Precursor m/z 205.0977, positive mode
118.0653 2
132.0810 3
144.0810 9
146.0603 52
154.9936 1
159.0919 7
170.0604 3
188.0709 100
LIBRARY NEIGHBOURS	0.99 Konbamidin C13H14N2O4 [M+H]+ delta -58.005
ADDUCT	[M+H]+
CANDIDATE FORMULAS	C11H12N2O2 (+2.7 ppm), C8H13FN2O3 (-2.9 ppm)
FORMULA	C11H12N2O2
CLASS	Indoles and derivatives / Indolyl carboxylic acids and derivatives
SMILES	NC(Cc1c[nH]c2ccccc12)C(=O)O
NAME	tryptophan
REPORTED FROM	Atractylodes lancea, Solanum lycopersicum, Caenorhabditis elegans and others
INSTRUMENT	Orbitrap ID-X
COLLISION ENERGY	20% (normalized)
